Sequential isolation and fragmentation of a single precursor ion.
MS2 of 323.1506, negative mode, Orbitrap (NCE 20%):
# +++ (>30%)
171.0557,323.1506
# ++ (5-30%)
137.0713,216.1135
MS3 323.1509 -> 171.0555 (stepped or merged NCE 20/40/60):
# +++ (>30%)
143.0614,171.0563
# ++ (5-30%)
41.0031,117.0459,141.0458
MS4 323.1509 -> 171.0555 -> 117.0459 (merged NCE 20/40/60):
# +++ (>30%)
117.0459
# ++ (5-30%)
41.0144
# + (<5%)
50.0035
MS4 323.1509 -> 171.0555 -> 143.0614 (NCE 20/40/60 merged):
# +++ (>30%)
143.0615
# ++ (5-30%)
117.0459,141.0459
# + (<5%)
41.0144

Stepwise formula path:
C18H19N4O2- -(C8H12N2O)-> C10H7N2O- -(C3H2O)-> C7H5N2-
C18H19N4O2- -(C8H12N2O)-> C10H7N2O- -(CO)-> C9H7N2-
ADDUCT	[M-H]-
FORMULA	C18H20N4O2
SMILES	COc1ncccc1CN(C)C(=O)CCc1nc2ccccc2[nH]1
NAME	3-(1H-1,3-BENZODIAZOL-2-YL)-N-[(2-METHOXYPYRIDIN-3-YL)METHYL]-N-METHYLPROPANAMIDE
